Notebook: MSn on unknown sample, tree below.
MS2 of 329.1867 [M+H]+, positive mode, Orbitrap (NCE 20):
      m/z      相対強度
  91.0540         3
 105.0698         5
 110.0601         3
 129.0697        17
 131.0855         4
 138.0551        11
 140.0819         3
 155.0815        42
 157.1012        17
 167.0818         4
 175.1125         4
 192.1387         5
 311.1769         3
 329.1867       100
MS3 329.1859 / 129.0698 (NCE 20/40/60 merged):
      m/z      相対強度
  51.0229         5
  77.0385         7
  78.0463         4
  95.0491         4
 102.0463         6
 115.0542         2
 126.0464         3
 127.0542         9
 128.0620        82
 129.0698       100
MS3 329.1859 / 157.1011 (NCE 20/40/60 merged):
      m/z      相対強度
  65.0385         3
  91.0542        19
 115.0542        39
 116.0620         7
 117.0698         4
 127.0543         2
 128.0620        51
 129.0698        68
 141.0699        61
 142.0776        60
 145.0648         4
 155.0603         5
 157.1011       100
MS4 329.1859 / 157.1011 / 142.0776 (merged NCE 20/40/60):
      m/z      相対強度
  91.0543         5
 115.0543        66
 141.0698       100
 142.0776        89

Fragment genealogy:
C19H25N2O3+, minus C9H16N2O3 gives C10H9+
C19H25N2O3+, minus C7H12N2O3 gives C12H13+, minus CH3 gives C11H10+
{"formula": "C19H24N2O3", "smiles": "Cc1noc(C)c1CC(=O)NCC1(c2ccccc2)CCOCC1"}
